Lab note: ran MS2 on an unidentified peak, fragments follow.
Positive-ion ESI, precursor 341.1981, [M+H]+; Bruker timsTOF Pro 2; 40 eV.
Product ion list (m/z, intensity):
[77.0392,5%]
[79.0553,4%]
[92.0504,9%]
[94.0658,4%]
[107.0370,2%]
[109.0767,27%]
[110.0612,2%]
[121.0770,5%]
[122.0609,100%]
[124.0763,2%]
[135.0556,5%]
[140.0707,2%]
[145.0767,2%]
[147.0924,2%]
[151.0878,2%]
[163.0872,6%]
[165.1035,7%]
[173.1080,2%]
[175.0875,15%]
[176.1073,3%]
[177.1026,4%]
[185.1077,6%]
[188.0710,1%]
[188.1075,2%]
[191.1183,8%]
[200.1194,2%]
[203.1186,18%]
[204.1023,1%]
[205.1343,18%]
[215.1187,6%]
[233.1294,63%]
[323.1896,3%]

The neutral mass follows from [M+H]+ as 341.1981 - 1.0073 = 340.1908 Da.
Candidates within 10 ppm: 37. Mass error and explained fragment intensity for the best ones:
C16H25FN4O3 -0.7 ppm, 96%
C19H24N4O2 +2.6 ppm, 100%
C14H25ClN8 +5.2 ppm, 96%
C12H21FN10O +7.2 ppm, 99%
m/z 323.1896 fits C19H23N4O+ from C19H24N4O2 but has no sub-formula in C12H21FN10O.
Since C19H24N4O2 explains more fragment intensity than any rival, it was chosen (+2.6 ppm, RDBE 10).
Fragment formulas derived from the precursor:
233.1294 C13H17N2O2+, loss of C6H8N2
205.1343 C12H17N2O+, loss of C7H8N2O
203.1186 C12H15N2O+, loss of C7H10N2O
122.0609 C7H8NO+, loss of C12H17N3O
109.0767 C6H9N2+, loss of C13H16N2O2
Bond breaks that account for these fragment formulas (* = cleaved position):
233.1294 *C(=O)C1CCCN(Cc2cccc(OC)n2)C1
205.1343 *C1CCCN(Cc2cccc(OC)n2)C1
203.1186 *C1CCCN(Cc2cccc(OC)n2)C1
122.0609 *Cc1cccc(OC)n1
Record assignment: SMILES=c1cc(CN2CCCC(C(=O)Nc3cccc(C)n3)C2)nc(OC)c1; formula=C19H24N4O2
